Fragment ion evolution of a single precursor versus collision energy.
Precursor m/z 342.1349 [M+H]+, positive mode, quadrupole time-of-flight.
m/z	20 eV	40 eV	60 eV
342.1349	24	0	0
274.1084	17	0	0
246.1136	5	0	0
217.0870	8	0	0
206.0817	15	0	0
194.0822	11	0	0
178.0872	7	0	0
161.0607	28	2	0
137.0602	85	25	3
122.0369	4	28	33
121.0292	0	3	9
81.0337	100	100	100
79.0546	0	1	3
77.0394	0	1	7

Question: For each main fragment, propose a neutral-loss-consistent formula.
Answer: 274.1084 C15H16NO4+; 206.0817 C11H12NO3+; 194.0822 C10H12NO3+; 161.0607 C10H9O2+; 137.0602 C8H9O2+; 122.0369 C7H6O2+; 81.0337 C5H5O+
Question: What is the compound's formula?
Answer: C19H19NO5
Question: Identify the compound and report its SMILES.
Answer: COc1ccccc1OCC(=O)N(Cc1ccco1)Cc1ccco1
